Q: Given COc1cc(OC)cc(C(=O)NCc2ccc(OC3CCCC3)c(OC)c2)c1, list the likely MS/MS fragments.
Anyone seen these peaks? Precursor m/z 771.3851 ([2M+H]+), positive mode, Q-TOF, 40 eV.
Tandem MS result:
386.198 83
318.132 21
205.123 410
194.081 71
165.056 77
151.076 60
137.060 999
Collision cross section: 288.4
